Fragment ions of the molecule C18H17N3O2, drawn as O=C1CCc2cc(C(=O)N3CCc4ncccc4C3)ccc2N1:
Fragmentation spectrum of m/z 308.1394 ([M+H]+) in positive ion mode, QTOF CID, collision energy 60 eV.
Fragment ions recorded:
30-100%: 91.055 [C7H7+] / 117.058 [C8H7N+] / 118.066 [C8H8N+] / 146.061 [C9H8NO+] / 174.056 [C10H8NO2+]. 5-30%: 77.040 [C6H5+] / 104.051 [C7H6N+] / 106.066 [C7H8N+] / 107.051 / 132.045 [C8H6NO+]. 0-5%: 78.035 [C5H4N+] / 79.056 / 116.050 [C8H6N+] / 135.046.
Ion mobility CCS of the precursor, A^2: 181.9
